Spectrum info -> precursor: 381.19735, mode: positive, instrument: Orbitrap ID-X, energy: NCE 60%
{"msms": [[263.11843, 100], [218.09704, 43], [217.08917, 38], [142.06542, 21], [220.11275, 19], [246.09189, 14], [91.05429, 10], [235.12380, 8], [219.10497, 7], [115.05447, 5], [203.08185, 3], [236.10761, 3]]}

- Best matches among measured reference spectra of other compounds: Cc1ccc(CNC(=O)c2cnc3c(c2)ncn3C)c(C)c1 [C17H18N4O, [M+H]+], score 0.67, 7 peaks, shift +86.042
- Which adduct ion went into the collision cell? [M+H]+
- Anyone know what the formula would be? C26H24N2O
- Peak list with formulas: 263.11843 C17H15N2O+; 246.09189 C17H12NO+; 235.12380 C16H15N2+; 220.11275 C16H14N+; 218.09704 C16H12N+; 217.08917 C16H11N+; 142.06542 C10H8N+; 91.05429 C7H7+
- What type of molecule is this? Organoheterocyclic compounds > Quinolines and derivatives > Phenylquinolines
- Elucidated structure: CCC(NC(=O)c1c(C)c(-c2ccccc2)nc2ccccc12)c1ccccc1
